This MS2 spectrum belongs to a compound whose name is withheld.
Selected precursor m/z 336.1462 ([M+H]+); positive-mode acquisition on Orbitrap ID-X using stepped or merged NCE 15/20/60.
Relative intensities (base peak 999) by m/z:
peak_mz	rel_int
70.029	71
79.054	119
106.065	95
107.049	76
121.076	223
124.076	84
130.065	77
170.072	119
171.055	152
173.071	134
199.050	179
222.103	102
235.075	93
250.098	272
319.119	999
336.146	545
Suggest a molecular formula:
C18H17N5O2
Identify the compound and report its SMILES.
Cc1ccc(O)cc1Nc1ccnc(Nc2cccc(C(N)=O)c2)n1
What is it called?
Lck inhibitor 2
